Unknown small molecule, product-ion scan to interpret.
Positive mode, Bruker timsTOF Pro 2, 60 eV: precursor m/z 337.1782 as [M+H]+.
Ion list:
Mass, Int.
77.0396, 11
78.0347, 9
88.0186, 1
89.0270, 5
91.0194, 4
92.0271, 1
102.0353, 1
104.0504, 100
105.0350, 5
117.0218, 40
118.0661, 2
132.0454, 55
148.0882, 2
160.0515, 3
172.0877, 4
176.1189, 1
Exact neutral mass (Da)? 336.1699
Which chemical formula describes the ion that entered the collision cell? C18H21N6O+
From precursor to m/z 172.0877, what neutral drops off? C8H11N3O
What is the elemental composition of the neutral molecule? C18H20N6O
Total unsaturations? 12
Top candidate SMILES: Cn1nnc2cc(C(=O)Nc3cccnc3N3CCCCC3)ccc21
